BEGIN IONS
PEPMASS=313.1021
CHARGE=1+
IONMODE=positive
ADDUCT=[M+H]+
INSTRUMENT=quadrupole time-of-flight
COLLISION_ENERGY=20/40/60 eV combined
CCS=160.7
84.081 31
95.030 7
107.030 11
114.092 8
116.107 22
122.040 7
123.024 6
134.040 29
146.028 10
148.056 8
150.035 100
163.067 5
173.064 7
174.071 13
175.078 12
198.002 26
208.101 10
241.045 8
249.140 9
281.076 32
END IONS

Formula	C14H17FN2O3S
Smiles	C=CCN(CCOC)S(=O)(=O)c1c[nH]c2cccc(F)c12
